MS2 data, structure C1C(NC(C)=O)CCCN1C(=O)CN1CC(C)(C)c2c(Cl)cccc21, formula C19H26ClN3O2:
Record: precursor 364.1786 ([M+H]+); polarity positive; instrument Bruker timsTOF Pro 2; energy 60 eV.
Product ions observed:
| Peak m/z | rel_int (%) | Ion |
| :--- | :--- | :--- |
| 194.0739 | 100 | C11H13ClN+ |
| 144.0816 | 81 | C10H10N+ |
| 117.0582 | 50 | C8H7N+ |
| 164.0271 | 49 | C9H7ClN+ |
| 159.1047 | 45 | C11H13N+ |
| 152.0270 | 40 | C8H7ClN+ |
| 131.0736 | 31 | C9H9N+ |
| 178.0425 | 30 | C10H9ClN+ |
| 158.0973 | 30 | C11H12N+ |
| 165.0345 | 29 |  |
